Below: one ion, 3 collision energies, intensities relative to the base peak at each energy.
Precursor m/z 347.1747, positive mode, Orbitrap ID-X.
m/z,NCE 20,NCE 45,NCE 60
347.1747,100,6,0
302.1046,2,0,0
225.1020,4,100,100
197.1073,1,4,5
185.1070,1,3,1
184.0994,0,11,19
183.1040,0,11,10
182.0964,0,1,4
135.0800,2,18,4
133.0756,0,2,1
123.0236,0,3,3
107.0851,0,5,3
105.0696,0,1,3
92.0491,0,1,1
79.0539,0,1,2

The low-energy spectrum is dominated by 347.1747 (C22H23N2O2+), the high-energy spectrum by 225.1020 (C14H13N2O+).
adduct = [M+H]+
fragments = 225.1020 C14H13N2O+, 184.0994 C12H12N2+, 135.0800 C9H11O+
formula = C22H22N2O2
smiles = Cc1ccc(OCC(=O)Nc2ccc(Cc3ccncc3)cc2)cc1C
